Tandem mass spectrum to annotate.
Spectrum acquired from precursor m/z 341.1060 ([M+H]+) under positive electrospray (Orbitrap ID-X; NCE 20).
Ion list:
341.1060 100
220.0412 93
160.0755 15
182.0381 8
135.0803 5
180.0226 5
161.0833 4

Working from [M+H]+: M = 341.1060 - 1.0073 = 340.0987 Da.
43 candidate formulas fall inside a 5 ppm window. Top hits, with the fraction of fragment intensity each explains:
C12H17ClN8S +0.5 ppm, 100%
C14H14F2N4O4 +1.2 ppm, 100%
C17H16N4O2S -2.0 ppm, 100%
C17H13FN4O3 +4.6 ppm, 100%
Fragments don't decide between C17H16N4O2S and C12H17ClN8S here. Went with C17H16N4O2S (-2.0 ppm, RDBE 12).
Candidate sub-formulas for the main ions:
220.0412 C9H8N4OS+, loss of C8H9O
135.0803 C9H11O+, loss of C8H6N4OS
ID: Cc1ccc(OCc2nn3c(-c4ccoc4C)nnc3s2)cc1C  FORMULA: C17H16N4O2S
